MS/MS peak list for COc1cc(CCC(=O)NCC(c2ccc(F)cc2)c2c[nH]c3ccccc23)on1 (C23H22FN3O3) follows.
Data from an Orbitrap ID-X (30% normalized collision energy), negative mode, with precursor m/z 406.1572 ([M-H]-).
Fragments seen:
│ m/z (Th) │ int │
│ 41.9980 │ 295 │
│ 95.0294 │ 136 │
│ 96.0083 │ 155 │
│ 98.0239 │ 148 │
│ 110.0238 │ 415 │
│ 112.0395 │ 155 │
│ 132.0444 │ 175 │
│ 137.0346 │ 298 │
│ 138.0185 │ 112 │
│ 169.0605 │ 999 │
│ 210.0709 │ 136 │
│ 223.0786 │ 575 │
│ 224.0865 │ 209 │
│ 236.0864 │ 144 │
│ 238.0656 │ 605 │
│ 406.1549 │ 410 │
